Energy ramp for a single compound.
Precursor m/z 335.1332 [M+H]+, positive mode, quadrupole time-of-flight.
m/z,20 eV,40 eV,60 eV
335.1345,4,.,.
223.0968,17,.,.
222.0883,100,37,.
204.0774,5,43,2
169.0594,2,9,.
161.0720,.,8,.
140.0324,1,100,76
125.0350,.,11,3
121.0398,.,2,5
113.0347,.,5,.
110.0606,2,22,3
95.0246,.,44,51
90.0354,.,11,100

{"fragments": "222.0883 C10H12N3O3+; 140.0324 C4H5F3NO+; 125.0350 C5H5N2O2+; 110.0606 C6H8NO+", "formula": "C13H17F3N4O3", "smiles": "C1CC(n2ccc(C(=O)O)n2)CCN1C(=O)N(C)CC(F)(F)F"}
